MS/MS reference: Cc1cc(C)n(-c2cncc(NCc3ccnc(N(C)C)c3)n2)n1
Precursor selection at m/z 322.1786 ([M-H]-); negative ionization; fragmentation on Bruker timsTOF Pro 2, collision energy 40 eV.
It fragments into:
mid, 5–30 % | 322.174 [C17H20N7-] 146.071 121.076 [C7H9N2-]
high, > 30 % | 95.062 [C5H7N2-]
CCS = 185.4
